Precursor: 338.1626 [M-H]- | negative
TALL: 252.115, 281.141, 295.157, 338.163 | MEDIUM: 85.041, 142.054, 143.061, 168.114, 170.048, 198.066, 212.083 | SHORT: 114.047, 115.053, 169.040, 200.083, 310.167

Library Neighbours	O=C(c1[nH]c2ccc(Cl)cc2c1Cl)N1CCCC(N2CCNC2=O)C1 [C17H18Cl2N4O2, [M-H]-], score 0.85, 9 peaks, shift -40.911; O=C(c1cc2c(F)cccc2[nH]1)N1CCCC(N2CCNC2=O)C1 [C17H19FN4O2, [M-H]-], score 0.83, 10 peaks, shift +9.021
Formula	C18H21N5O2
Fragments	295.157 C17H19N4O-; 281.141 C16H17N4O-; 252.115 C15H14N3O-; 143.061 C9H7N2-; 142.054 C9H6N2-
Name	1-[1-(3-phenyl-1H-pyrazole-4-carbonyl)piperidin-3-yl]imidazolidin-2-one
Smiles	c1(-c2ccccc2)n[nH]cc1C(=O)N1CCCC(N2CCNC2=O)C1
Instrument	Bruker timsTOF Pro 2
Collision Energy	40 eV
Ccs	180.6
